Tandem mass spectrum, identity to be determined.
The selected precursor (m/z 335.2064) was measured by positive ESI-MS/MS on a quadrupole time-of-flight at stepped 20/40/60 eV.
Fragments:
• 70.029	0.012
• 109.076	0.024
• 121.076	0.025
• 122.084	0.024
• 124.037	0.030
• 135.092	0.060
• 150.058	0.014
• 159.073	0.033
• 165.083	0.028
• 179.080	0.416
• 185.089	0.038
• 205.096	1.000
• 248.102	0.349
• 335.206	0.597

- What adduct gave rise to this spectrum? [M+H]+
- Neutral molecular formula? C15H25F3N4O
- Identify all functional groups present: urea; pyrazole; trifluoromethyl
- Give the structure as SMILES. CCC(C)(C)NC(=O)NC(C)c1c(C)nn(CC(F)(F)F)c1C
- Which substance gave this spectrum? 1-{1-[3,5-dimethyl-1-(2,2,2-trifluoroethyl)-1H-pyrazol-4-yl]ethyl}-3-(2-methylbutan-2-yl)urea
